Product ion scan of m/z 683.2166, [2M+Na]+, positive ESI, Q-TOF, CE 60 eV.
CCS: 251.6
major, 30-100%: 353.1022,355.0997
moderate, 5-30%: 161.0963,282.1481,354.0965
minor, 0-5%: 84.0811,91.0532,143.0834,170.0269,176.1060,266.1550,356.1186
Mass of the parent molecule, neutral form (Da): 330.1135
Neutral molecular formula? C18H19ClN2O2
Compound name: N-[(2-chlorophenyl)methyl]-3-[(3-methylphenyl)formamido]propanamide
Structure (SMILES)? Cc1cccc(C(=O)NCCC(=O)NCc2ccccc2Cl)c1
